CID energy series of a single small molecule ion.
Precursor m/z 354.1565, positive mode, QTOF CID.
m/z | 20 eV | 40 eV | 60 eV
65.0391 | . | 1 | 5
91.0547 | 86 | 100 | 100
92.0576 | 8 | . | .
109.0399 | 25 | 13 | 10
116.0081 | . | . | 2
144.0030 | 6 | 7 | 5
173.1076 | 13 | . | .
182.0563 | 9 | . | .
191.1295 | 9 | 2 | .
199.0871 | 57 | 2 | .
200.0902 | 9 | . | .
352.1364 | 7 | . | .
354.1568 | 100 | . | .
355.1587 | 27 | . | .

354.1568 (C18H20N5O3+) dominates at low energy and 91.0547 (C7H7+) at high energy.
Which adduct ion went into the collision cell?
[M+H]+
Peak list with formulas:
199.0871 C12H11N2O+, 173.1076 C11H13N2+, 109.0399 C5H5N2O+, 91.0547 C7H7+
Q: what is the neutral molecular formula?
C18H19N5O3
Structure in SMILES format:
Cc1c(C(=O)N2CCOCC2c2ncon2)cnn1Cc1ccccc1
